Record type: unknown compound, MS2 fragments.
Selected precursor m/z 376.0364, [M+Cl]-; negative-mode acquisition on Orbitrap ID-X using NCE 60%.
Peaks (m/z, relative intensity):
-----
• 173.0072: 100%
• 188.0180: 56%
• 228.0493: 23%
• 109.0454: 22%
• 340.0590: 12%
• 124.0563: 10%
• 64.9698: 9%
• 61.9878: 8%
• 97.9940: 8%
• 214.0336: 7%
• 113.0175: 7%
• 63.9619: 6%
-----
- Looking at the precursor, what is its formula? C14H16ClFN3O2S2-
- Exercise: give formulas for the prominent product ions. 340.0590 C14H15FN3O2S2-, 109.0454 C7H6F-, 64.9698 HO2S-
- Assigned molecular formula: C14H16FN3O2S2
- Unsaturation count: 8
- Please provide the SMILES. c1(F)ccc(S(=O)(=O)NC2CCN(c3nccs3)C2)cc1C
